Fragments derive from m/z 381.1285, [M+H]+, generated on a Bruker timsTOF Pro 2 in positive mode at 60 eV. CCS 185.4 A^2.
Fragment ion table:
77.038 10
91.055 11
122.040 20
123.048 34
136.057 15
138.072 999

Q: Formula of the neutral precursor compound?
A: C18H21FN2O4S
Q: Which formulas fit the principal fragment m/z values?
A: 138.072 C8H9FN+
Q: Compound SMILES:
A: COc1ccc(OC)c(S(=O)(=O)N2CCN(c3ccc(F)cc3)CC2)c1
Q: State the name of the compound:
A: 1-(2,5-dimethoxybenzenesulfonyl)-4-(4-fluorophenyl)piperazine
